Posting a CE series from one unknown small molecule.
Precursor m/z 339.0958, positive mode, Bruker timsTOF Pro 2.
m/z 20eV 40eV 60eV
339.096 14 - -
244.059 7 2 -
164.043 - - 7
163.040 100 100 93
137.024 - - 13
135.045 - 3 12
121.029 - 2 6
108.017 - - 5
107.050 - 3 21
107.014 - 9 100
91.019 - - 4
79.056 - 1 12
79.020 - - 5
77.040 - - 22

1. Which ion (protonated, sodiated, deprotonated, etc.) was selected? [M+H]+
2. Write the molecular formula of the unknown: C16H13F3N2O3
3. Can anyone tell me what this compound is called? N-(pyridin-2-yl)-N-(2,2,2-trifluoroethyl)-2,3-dihydro-1,4-benzodioxine-5-carboxamide
4. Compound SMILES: O=C(c1cccc2c1OCCO2)N(CC(F)(F)F)c1ccccn1
